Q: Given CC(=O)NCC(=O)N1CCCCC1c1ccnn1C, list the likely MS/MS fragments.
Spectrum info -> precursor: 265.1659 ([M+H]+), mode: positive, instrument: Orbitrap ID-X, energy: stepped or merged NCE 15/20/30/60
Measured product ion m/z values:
'56.0496' '2'; '67.0543' '11'; '70.0652' '9'; '83.0605' '13'; '84.0808' '8'; '94.0654' '3'; '95.0606' '37'; '97.0761' '5'; '100.0393' '7'; '108.0811' '3'; '121.0764' '6'; '149.1075' '35'; '166.1340' '64'; '176.1184' '2'; '223.1555' '39'; '265.1659' '100'
